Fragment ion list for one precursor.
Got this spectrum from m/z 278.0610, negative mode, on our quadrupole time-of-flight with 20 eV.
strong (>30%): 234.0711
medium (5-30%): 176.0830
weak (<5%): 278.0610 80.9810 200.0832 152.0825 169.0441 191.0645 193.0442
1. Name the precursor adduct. [M-H]-
2. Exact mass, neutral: 279.0678
3. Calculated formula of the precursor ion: C12H12N3O3S-
4. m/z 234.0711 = C11H12N3OS-
5. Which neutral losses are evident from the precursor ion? CO2 (carbon dioxide) to 234.0711
6. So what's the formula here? C12H13N3O3S
7. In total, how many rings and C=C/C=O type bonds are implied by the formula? 8
8. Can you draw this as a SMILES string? c1sc(NC(=O)c2cc(C)nn2CC)cc1C(=O)O
